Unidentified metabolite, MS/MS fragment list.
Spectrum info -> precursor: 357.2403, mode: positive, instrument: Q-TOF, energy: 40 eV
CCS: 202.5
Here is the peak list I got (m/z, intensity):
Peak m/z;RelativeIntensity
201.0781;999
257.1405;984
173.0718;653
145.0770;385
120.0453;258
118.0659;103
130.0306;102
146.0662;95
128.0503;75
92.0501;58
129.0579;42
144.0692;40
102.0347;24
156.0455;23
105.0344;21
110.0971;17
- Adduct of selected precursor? [M+H]+
- Elemental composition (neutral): C19H28N6O
- Structure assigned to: N-[(1-tert-butyl-1H-1,2,3-triazol-4-yl)methyl]-4-(4-methylpiperazine-1-carbonyl)aniline
- Compound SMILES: CN1CCN(C(=O)c2ccc(NCc3cn(C(C)(C)C)nn3)cc2)CC1
